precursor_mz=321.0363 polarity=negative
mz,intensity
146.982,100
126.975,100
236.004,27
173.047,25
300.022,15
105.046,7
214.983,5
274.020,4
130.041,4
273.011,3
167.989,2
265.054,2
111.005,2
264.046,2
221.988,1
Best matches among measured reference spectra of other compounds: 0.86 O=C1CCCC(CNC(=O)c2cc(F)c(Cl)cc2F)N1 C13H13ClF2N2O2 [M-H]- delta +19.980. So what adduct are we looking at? [M-H]-. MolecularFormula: C14H9ClF2N4O. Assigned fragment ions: 274.020 C13H6ClFN3O-; 173.047 C8H5N4O-; 146.982 C6H2ClF2-; 130.041 C7H4N3-; 126.975 C6HClF-. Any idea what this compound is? 4-chloro-2,5-difluoro-N-{7-methyl-[1,2,4]triazolo[4,3-a]pyridin-3-yl}benzamide. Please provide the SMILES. Cc1ccn2c(NC(=O)c3cc(F)c(Cl)cc3F)nnc2c1. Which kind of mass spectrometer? Bruker timsTOF Pro 2. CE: 40 eV. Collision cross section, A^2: 170.7.
